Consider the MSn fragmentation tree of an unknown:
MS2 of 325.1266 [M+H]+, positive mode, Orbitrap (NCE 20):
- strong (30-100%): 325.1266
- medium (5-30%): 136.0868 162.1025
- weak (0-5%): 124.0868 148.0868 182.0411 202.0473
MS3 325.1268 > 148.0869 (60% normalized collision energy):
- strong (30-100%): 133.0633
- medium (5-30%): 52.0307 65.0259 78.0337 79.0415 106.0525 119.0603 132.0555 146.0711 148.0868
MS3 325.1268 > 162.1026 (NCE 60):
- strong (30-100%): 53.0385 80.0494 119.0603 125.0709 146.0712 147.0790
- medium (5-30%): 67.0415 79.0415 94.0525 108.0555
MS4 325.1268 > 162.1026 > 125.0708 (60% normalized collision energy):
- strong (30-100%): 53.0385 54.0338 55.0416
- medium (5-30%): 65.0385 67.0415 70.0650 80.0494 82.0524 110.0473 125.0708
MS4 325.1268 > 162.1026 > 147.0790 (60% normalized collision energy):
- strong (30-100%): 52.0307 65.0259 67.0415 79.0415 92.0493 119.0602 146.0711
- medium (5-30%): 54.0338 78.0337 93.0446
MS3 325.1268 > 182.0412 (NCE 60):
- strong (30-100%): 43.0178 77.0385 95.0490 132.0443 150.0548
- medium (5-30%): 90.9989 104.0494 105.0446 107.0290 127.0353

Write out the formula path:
C15H16F3N4O+ -(C7H6F3NO)-> C8H10N3+
C15H16F3N4O+ -(C6H4F3NO)-> C9H12N3+ -(CH3)-> C8H9N3+
C15H16F3N4O+ -(C6H10FN3)-> C9H6F2NO+
Which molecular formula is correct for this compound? C15H15F3N4O. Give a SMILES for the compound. CCc1cnc(N2CC(Oc3ccnc(C(F)(F)F)c3)C2)nc1. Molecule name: 5-ethyl-2-(3-{[2-(trifluoromethyl)pyridin-4-yl]oxy}azetidin-1-yl)pyrimidine.
